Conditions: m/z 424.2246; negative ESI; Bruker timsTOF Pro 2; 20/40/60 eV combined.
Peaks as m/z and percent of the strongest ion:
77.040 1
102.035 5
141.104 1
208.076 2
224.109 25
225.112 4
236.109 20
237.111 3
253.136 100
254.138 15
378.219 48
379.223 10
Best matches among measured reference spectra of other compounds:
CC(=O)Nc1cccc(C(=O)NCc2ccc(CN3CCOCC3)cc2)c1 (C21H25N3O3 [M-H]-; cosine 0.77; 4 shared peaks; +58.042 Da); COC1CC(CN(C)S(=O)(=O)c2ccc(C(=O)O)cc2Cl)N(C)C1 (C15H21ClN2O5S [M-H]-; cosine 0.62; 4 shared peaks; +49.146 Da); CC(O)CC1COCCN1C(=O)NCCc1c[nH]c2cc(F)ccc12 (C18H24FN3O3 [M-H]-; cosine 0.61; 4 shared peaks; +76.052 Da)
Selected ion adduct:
[M+HCOO]-
What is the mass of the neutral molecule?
379.2260
What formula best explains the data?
C23H29N3O2
Precursor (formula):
C24H30N3O4-
Annotate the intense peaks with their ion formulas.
378.219 C23H28N3O2-, 253.136 C16H17N2O-, 224.109 C15H14NO-
Q: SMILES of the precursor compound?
O=C(CCNC(=O)NC1CCCCC1)NC(c1ccccc1)c1ccccc1
